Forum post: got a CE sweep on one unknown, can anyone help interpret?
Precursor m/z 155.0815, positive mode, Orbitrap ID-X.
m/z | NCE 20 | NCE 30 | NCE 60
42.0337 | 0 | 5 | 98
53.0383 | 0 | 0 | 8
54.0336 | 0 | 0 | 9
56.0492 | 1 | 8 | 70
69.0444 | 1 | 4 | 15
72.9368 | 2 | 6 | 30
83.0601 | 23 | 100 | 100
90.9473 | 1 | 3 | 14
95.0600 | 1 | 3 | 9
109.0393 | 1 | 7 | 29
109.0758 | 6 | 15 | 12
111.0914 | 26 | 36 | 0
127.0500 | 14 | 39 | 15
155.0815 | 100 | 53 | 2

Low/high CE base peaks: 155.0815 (C7H11N2O2+) / 83.0601 (C4H7N2+).
By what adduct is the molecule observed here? [M+H]+. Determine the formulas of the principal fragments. 127.0500 C5H7N2O2+; 111.0914 C6H11N2+; 109.0758 C6H9N2+; 109.0393 C5H5N2O+; 83.0601 C4H7N2+; 69.0444 C3H5N2+. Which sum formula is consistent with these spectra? C7H10N2O2. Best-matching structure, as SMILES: CCn1ncc(C(=O)O)c1C.
